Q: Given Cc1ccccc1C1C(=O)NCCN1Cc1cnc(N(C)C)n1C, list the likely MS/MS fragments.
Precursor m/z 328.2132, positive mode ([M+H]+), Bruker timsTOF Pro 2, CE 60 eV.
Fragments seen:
m/z          abundance
=========================
82.0533      16
94.0531      18
95.0609      40
96.0597      40
105.0706     18
109.0766     13
111.0800     86
119.0863     16
124.0876     41
126.1035     100
132.0813     23
138.1034     58
146.0973     13
175.1237     16
CCS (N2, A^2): 173.6
